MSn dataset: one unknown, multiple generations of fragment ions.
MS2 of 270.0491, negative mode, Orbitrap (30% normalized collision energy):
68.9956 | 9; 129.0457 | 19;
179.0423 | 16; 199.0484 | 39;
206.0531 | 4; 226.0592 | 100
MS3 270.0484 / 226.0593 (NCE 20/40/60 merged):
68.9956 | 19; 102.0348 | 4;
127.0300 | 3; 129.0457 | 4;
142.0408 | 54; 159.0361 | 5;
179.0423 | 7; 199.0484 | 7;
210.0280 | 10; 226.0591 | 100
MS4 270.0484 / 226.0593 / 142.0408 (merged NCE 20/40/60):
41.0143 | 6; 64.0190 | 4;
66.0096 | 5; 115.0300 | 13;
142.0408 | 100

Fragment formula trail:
C11H7F3N3O2-, minus CO2 gives C10H7F3N3-, minus C2H3F3 gives C8H4N3-
1. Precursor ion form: [M-H]-
2. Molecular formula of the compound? C11H8F3N3O2
3. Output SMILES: O=C(O)CNc1nc(C(F)(F)F)nc2ccccc12
